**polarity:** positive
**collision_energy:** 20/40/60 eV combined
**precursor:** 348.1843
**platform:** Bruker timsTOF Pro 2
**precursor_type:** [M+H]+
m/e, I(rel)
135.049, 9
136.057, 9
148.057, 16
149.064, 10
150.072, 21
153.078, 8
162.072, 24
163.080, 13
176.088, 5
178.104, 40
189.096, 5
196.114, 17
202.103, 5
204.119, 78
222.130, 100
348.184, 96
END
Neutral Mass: 347.1758
Candidate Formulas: C17H25N5OS (-2.8 ppm), C17H22FN5O2 (+3.7 ppm), C12H20F3N9 (-6.8 ppm); 38 CHNOPSFCl formulas within 10 ppm
Formula: C17H22FN5O2
Groups: alcohol; aniline nitrogen; urea; benzene ring; piperidine; pyrazole; aryl fluoride
Name: 1-{1-[5-fluoro-2-(4-hydroxypiperidin-1-yl)phenyl]ethyl}-3-(1H-pyrazol-4-yl)urea
Smiles: CC(NC(=O)Nc1cn[nH]c1)c1cc(F)ccc1N1CCC(O)CC1
